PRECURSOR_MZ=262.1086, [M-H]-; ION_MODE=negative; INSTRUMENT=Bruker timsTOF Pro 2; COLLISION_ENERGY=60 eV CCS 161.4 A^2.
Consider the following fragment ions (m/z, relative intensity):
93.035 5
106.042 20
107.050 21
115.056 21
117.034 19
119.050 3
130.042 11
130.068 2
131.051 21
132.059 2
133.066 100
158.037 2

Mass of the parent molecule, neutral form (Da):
263.1158
Which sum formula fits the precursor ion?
C14H16NO4-
Fragment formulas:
133.066 C9H9O-, 115.056 C9H7-, 107.050 C7H7O-
Annotation, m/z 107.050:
C7H7O-
Seeing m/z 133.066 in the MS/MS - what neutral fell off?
C5H7NO3
Determine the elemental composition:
C14H17NO4
Hydrogen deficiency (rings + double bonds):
7
Does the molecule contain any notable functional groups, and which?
amide, alcohol, benzene ring
Canonical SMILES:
O=C(NC1COCC1O)C1CCc2ccccc2O1
